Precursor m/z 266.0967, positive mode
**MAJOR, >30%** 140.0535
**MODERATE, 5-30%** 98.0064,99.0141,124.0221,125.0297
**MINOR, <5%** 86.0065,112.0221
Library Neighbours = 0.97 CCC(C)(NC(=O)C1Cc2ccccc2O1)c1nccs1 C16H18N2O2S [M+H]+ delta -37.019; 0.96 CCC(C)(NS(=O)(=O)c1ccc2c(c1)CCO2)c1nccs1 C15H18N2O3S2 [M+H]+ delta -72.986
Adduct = [M+H]+
Neutral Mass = 265.0885
Formula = C12H15N3O2S
Name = 3-methyl-N-[2-(1,3-thiazol-2-yl)butan-2-yl]-1,2-oxazole-5-carboxamide
Smiles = s1ccnc1C(C)(CC)NC(=O)c1cc(C)no1
Instrument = Bruker timsTOF Pro 2
Collision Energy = 20/40/60 eV combined
Ccs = 160.0
